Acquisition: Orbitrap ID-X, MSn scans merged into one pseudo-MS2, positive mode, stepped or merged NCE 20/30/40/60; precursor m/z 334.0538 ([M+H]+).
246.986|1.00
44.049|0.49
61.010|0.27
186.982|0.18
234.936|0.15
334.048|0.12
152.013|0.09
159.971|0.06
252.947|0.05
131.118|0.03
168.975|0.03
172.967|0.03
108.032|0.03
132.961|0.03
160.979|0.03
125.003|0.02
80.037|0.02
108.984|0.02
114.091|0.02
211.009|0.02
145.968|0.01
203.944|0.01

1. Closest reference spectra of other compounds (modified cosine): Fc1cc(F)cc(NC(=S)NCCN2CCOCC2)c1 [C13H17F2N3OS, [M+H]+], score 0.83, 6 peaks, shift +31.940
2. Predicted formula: C13H17Cl2N3OS
3. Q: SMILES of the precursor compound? C1CN(CCNC(=S)Nc2ccc(Cl)c(Cl)c2)CCO1
